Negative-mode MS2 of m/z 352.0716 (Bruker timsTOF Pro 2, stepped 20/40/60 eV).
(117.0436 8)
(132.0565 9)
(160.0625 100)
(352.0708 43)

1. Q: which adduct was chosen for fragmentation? [M-H]-
2. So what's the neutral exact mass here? 353.0792
3. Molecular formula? C16H12ClN7O
4. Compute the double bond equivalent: 14
5. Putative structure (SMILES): Clc1ccc(-c2noc(Cn3nnnc3Cc3ccccn3)n2)cc1
6. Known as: 2-[(1-{[3-(4-chlorophenyl)-1,2,4-oxadiazol-5-yl]methyl}-1H-1,2,3,4-tetrazol-5-yl)methyl]pyridine
